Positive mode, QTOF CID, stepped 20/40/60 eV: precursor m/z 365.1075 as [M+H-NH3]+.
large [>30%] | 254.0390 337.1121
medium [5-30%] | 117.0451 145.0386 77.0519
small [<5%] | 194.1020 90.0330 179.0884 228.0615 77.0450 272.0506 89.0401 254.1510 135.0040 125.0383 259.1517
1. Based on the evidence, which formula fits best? C19H19N5O2S
2. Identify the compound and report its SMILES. NC(=O)C1CCCCN1C(=O)c1nc(-c2cccs2)n(-c2ccccc2)n1
